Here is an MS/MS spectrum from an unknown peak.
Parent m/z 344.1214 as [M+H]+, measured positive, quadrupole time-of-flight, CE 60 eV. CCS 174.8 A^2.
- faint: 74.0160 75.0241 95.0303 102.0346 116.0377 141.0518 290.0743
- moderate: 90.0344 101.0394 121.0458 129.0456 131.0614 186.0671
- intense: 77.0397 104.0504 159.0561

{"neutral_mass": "343.1132", "precursor_ion": "C18H16F2N3O2+", "fragments": "141.0518 C8H7F2+", "formula": "C18H15F2N3O2", "rdbe": "12", "groups": "amide, benzene ring, aryl fluoride", "smiles": "C(Cc1cc(F)cc(F)c1)NC(=O)c1nn(C)c2ccccc2c1=O", "name": "N-[2-(3,5-difluorophenyl)ethyl]-1-methyl-4-oxo-1,4-dihydrocinnoline-3-carboxamide"}
